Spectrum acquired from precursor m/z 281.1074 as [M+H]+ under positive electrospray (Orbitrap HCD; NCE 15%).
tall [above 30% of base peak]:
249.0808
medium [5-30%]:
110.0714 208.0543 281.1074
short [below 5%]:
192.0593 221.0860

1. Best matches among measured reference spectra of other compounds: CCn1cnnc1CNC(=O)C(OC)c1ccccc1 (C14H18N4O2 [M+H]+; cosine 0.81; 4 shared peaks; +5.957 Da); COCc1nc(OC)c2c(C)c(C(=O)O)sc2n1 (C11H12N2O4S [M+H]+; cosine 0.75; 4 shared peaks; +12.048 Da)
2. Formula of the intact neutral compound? C12H16N4O2S
3. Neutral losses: CH4O (methanol) to 249.0808
4. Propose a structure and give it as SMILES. COCc1nc(C)c(C(=O)N(C)c2cnn(C)c2)s1
